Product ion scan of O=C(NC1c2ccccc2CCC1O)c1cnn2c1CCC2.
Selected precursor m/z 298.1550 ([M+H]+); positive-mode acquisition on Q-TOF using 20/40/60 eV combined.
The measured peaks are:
109.0763 12
128.0624 15
129.0700 30
135.0557 100
147.0809 13
152.0821 61
298.1552 26
CCS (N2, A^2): 171.0
